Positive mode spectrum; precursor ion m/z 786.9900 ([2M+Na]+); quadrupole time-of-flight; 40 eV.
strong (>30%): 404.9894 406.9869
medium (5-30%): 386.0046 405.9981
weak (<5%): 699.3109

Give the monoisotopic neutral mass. 382.0002. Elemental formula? C13H10ClF3N2O4S. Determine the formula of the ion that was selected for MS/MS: C26H20Cl2F6N4NaO8S2+.
